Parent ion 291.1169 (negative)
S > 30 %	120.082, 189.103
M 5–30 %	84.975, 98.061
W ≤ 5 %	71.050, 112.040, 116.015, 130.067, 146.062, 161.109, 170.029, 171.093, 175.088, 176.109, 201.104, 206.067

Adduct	[M-H]-
Candidate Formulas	C15H20N2O2S (-1.3 ppm), C9H19F3N2O5 (-1.5 ppm), C8H20N8S2 (-3.6 ppm), C13H25O3PS (-6.9 ppm), C14H25ClO2S (-7.5 ppm); 32 CHNOPSFCl formulas within 10 ppm
Formula	C15H20N2O2S
Smiles	CCC(=O)N1CSCC1C(=O)Nc1ccc(C)cc1C
Instrument	Bruker timsTOF Pro 2
Collision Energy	40 eV
Ccs	182.3
